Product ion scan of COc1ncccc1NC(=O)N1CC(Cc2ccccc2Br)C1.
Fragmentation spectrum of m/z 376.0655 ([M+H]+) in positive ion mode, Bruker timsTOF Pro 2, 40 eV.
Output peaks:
intense [over 30%]: 151.0507 [C7H7N2O2+], 168.9655 [C7H6Br+]. moderate [5 to 30%]: 123.0558 [C6H7N2O+], 129.0704 [C10H9+], 130.0779 [C10H10+], 136.0270 [C6H4N2O2+]. faint [up to 5%]: 90.0461 [C7H6+], 115.0543 [C9H7+], 119.0237 [C6H3N2O+].
